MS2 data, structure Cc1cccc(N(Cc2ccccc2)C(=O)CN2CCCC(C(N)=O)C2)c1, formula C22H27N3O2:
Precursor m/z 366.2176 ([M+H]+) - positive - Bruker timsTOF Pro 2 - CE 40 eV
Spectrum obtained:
84.0810 (0.10); 91.0547 (0.02); 98.0608 (0.13); 112.0765 (0.11); 124.0764 (0.09); 141.1031 (1.00)
